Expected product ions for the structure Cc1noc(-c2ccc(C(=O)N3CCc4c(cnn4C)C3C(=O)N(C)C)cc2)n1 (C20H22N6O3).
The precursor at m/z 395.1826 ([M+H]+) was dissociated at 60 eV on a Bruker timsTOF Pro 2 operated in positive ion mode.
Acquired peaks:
Ion m/z	RA [%]
75.0233	17.6
103.0182	100.0
136.0872	17.7
148.0878	21.1
159.0557	74.9
164.1184	18.8
187.0505	78.5
Collision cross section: 206.7
